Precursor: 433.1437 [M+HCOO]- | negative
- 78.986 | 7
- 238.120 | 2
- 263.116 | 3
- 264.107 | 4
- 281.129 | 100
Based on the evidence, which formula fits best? C20H24N2O4S
What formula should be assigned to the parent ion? C21H25N2O6S-
Fragment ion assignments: 281.129 C17H17N2O2-, 78.986 CH3O2S-
Structure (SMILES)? CC1Cc2cc(-c3ccc(CNC(=O)NCCS(C)(=O)=O)cc3)ccc2O1
Instrument: Bruker timsTOF Pro 2
Collision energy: 40 eV
CCS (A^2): 216.2
